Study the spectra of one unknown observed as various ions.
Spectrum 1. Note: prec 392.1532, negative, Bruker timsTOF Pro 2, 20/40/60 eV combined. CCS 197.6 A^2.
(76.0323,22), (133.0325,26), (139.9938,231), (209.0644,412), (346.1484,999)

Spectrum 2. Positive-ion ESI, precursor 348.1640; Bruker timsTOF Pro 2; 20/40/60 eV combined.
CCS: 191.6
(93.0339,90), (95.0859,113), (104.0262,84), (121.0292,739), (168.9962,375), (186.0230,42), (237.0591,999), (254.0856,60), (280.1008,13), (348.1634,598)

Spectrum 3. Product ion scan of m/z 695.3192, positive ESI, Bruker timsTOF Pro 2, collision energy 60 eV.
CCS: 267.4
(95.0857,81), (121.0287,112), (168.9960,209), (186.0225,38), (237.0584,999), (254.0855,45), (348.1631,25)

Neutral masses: 347.1550 from 392.1532 as [M+HCOO]-; 347.1567 from 348.1640 as [M+H]+; 347.1560 from 695.3192 as [2M+H]+.
Formula	C19H25NO3S
Fragments	from the [M+HCOO]- precursor, 346.1484 C19H24NO3S-, 209.0644 C11H13O2S-, 139.9938 C6H4O2S-
Smiles	O=C(NCC1(C2CC2)CC1)c1ccc(S(=O)(=O)C2CCCC2)cc1
